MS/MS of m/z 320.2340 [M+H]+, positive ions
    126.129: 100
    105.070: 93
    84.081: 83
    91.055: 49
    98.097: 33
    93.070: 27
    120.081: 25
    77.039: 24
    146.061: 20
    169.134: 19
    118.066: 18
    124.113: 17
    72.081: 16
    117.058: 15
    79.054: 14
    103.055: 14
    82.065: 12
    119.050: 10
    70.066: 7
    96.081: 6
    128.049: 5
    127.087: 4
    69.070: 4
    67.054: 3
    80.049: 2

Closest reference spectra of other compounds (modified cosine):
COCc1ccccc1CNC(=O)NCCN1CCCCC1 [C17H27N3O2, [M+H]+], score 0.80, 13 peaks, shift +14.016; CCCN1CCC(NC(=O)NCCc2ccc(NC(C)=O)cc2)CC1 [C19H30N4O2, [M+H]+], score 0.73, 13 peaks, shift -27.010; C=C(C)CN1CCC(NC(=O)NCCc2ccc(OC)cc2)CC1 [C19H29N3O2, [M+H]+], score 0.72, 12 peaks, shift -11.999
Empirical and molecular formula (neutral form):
C18H29N3O2
Key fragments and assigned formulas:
126.129 C8H16N+; 105.070 C8H9+; 98.097 C6H12N+; 91.055 C7H7+; 84.081 C5H10N+
Which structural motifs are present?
methoxy, tertiary amine, urea, benzene ring, piperidine
Which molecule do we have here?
1-{[2-(methoxymethyl)phenyl]methyl}-3-(1-propylpiperidin-4-yl)urea
What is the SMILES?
CCCN1CCC(NC(=O)NCc2ccccc2COC)CC1
Which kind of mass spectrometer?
Bruker timsTOF Pro 2
Which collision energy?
60 eV
Collision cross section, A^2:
176.3
